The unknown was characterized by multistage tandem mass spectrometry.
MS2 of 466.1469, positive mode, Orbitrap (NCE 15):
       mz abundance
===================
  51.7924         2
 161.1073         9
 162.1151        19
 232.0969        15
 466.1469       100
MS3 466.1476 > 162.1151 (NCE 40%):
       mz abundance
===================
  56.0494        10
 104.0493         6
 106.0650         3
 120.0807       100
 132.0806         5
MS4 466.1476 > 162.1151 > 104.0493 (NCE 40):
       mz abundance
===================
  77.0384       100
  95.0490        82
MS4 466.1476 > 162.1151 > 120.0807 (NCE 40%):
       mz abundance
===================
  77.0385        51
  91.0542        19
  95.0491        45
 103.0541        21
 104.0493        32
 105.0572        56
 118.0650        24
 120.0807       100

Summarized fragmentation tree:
C21H28N3O5S2+ -(C11H14NO5S2)-> C10H14N2+ -(C3H8N)-> C7H6N+
C21H28N3O5S2+ -(C11H14NO5S2)-> C10H14N2+ -(C2H4N)-> C8H10N+
1. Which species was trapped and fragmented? [M+H]+
2. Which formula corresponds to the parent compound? C21H27N3O5S2
3. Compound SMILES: O=S(=O)(c1cc(N2CCCCS2(=O)=O)ccc1OC)N1CCN(c2ccccc2)CC1
